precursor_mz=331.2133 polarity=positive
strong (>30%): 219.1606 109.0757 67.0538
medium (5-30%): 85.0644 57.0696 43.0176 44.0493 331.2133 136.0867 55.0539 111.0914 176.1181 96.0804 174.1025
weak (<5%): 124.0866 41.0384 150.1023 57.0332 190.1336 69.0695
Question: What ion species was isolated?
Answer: [M+H]+
Question: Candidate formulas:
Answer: C11H26N10S (-0.7 ppm), C18H26N4O2 (+1.4 ppm), C15H27FN4O3 (-2.1 ppm), C16H31N2O3P (-3.7 ppm); 11 CHNOPSFCl formulas within 5 ppm
Question: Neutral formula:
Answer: C18H26N4O2
Question: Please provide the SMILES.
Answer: C(=O)(C1CCOCC1)N1CC2CN(c3ncnc(C)c3C)CC2C1
Question: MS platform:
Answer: Orbitrap ID-X
Question: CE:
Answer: 60% (normalized)
